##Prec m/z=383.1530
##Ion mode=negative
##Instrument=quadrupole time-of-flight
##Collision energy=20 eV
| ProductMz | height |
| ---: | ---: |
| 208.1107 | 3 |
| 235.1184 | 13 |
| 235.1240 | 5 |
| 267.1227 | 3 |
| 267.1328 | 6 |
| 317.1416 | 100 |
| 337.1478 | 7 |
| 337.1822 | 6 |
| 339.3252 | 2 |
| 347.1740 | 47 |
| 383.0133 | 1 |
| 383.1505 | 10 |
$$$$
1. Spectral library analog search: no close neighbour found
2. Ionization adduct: [M+HCOO]-
3. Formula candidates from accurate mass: C10H22N6O7 (-0.6 ppm), C16H20F2N4O2 (-1.9 ppm), C15H27FO5S (-4.5 ppm), C15H28Cl2N2O2 (+6.0 ppm), C13H24ClFN4O3 (+8.0 ppm); 49 CHNOPSFCl formulas within 10 ppm
4. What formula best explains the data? C16H20F2N4O2
5. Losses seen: CH2O2 (formic acid from the adduct) to 337.1478
6. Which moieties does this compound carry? amide, tertiary amine, pyridine, morpholine, imidazole
7. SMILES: Cc1cccn2cc(CNC(=O)C3COCCN3CC(F)F)nc12
